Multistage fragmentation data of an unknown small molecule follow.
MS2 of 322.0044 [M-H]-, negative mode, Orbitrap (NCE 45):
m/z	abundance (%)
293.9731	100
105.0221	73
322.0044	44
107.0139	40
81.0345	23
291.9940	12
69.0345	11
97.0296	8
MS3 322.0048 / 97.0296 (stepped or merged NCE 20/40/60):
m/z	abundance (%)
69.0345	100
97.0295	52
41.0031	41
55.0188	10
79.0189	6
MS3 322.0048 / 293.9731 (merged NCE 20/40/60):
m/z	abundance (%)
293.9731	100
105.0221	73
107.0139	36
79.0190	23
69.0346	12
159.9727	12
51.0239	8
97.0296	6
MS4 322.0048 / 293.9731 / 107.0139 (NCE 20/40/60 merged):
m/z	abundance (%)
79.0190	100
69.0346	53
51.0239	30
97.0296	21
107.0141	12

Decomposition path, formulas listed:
C15H10Cl2NO3-, minus C2H4 gives C13H6Cl2NO3-, minus C7H3Cl2NO gives C6H3O2-
Q: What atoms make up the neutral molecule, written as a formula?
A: C15H11Cl2NO3
Q: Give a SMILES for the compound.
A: O=C(Nc1cc(Cl)cc(Cl)c1)c1ccc2c(c1)OCCO2
